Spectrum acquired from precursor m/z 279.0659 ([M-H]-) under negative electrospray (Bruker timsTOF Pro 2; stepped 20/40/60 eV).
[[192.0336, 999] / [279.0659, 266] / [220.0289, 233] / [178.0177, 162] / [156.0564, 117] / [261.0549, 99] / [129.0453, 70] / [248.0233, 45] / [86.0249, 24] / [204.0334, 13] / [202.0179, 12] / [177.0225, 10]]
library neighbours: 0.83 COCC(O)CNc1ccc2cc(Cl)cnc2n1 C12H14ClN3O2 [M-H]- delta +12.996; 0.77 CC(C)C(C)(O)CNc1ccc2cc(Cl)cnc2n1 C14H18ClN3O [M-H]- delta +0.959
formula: C12H13ClN4O2
fragments: 261.0549 C12H10ClN4O-, 248.0233 C11H7ClN3O2-, 220.0289 C10H7ClN3O-, 192.0336 C9H7ClN3-, 178.0177 C8H5ClN3-, 156.0564 C9H6N3-, 129.0453 C8H5N2-
groups: amide, alcohol, pyridine, aryl chloride
smiles: CNC(=O)C(O)CNc1ccc2cc(Cl)cnc2n1
